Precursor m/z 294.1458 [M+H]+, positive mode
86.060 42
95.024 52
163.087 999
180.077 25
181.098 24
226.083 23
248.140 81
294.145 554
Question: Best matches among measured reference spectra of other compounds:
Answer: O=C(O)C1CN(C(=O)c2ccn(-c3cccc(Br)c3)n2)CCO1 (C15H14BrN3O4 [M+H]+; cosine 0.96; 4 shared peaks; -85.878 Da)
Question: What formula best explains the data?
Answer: C14H19N3O4
Question: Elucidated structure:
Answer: O=C(O)C1CN(C(=O)c2ccn(C3CCCC3)n2)CCO1
Question: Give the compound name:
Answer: 4-(1-cyclopentyl-1H-pyrazole-3-carbonyl)morpholine-2-carboxylic acid
Question: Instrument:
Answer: Bruker timsTOF Pro 2
Question: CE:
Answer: 20 eV
Question: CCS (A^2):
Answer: 166.3
